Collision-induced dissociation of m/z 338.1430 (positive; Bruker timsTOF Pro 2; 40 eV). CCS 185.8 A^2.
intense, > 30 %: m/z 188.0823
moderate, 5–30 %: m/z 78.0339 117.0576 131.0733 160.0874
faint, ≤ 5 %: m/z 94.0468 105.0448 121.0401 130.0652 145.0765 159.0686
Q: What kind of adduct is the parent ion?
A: [M+H]+
Q: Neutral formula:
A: C15H17F2N5O2
Q: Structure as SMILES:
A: CC1(c2nnc(-c3ccccn3)o2)CN(CC(=O)NCC(F)F)C1
Q: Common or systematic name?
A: N-(2,2-difluoroethyl)-2-{3-methyl-3-[5-(pyridin-2-yl)-1,3,4-oxadiazol-2-yl]azetidin-1-yl}acetamide
